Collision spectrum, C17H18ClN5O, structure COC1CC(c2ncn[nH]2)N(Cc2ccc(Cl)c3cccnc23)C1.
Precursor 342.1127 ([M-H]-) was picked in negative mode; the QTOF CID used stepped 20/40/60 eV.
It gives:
342.113,100; 310.087,11; 310.077,3; 306.137,6; 274.105,2; 229.058,2; 227.035,3; 133.049,4; 120.056,2; 81.032,8
